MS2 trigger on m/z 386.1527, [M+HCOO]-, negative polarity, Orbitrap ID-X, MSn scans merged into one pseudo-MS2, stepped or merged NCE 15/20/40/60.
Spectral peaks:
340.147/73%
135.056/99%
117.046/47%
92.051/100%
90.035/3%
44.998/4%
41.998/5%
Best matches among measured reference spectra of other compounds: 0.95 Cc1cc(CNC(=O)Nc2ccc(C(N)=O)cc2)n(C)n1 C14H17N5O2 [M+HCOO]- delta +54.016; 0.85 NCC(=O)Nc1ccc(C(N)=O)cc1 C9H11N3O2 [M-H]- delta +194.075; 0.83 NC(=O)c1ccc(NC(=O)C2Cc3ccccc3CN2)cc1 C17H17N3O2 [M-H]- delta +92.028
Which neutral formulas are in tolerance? C13H28ClN3O3S (+1.5 ppm), C19H20FN3O2 (+1.6 ppm), C9H18F3N9O2 (+2.8 ppm), C11H27N5O3S2 (-3.0 ppm); 24 CHNOPSFCl formulas within 5 ppm
Give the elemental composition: C19H20FN3O2
Assigned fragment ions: 340.147 C19H19FN3O2-; 135.056 C7H7N2O-; 117.046 C7H5N2-; 92.051 C6H6N-; 41.998 CNO-
Annotated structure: NC(=O)c1ccc(NC(=O)N2CCCC2Cc2ccc(F)cc2)cc1
